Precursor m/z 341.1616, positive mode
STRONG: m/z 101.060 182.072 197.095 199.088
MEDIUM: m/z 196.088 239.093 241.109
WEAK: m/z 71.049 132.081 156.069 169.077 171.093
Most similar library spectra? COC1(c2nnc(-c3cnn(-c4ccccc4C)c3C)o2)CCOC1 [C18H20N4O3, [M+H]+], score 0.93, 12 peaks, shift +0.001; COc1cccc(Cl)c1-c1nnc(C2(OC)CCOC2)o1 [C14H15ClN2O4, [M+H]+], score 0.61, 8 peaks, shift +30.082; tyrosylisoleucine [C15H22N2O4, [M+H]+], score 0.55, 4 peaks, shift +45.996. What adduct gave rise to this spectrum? [M+H]+. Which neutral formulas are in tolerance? C18H20N4O3 (+2.3 ppm), C10H21F5N4O3 (+2.8 ppm), C15H26F2O4S (+6.9 ppm), C11H25N4O6P (+9.3 ppm); 48 CHNOPSFCl formulas within 10 ppm. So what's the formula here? C18H20N4O3. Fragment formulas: 241.109 C13H13N4O+; 239.093 C13H11N4O+; 169.077 C11H9N2+; 156.069 C10H8N2+; 101.060 C5H9O2+; 71.049 C4H7O+. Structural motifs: methoxy, benzene ring, pyrazole. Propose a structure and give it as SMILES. COC1(c2nnc(-c3cnn(-c4cccc(C)c4)c3C)o2)CCOC1. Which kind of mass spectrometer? Bruker timsTOF Pro 2. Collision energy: 40 eV. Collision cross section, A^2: 185.1.
